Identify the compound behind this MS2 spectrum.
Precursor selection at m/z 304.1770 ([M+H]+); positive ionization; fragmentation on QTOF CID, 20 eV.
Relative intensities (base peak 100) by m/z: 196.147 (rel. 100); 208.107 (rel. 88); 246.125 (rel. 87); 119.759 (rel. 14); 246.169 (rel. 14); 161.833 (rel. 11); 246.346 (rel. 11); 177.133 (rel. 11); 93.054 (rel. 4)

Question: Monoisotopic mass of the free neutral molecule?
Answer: 303.1695
Question: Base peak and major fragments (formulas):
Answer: 246.169 C13H20N5+; 208.107 C10H14N3O2+
Question: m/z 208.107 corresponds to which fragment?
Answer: C10H14N3O2+
Question: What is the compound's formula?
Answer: C15H21N5O2
Question: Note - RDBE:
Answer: 8
Question: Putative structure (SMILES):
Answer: CCn1cc(OC2CCCC2NC(=O)c2cn[nH]c2C)cn1
